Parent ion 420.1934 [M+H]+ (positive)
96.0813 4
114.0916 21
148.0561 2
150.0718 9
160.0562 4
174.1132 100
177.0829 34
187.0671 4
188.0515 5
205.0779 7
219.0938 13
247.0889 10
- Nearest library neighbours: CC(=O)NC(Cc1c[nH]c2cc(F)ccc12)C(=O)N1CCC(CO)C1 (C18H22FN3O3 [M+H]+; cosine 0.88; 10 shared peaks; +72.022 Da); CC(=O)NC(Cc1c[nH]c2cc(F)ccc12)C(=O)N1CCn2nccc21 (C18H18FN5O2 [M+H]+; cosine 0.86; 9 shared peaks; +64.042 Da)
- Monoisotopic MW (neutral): 419.1856
- Formula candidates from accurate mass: C21H26FN3O5 (+1.1 ppm), C16H27ClFN7O3 (+3.2 ppm), C24H26ClN5 (-3.7 ppm), C14H26ClF4N7O (+9.0 ppm); 123 CHNOPSFCl formulas within 10 ppm
- What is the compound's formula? C21H26FN3O5
- Proposed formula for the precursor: C21H27FN3O5+
- What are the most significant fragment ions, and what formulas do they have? 247.0889 C13H12FN2O2+; 219.0938 C12H12FN2O+; 177.0829 C10H10FN2+; 174.1132 C8H16NO3+; 114.0916 C6H12NO+
- SMILES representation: C1CC(C(O)C(=O)OC)CCN1C(=O)C(Cc1c[nH]c2cc(F)ccc12)NC(C)=O
- Instrument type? Bruker timsTOF Pro 2
- Which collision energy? stepped 20/40/60 eV
- Collision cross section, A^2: 195.0
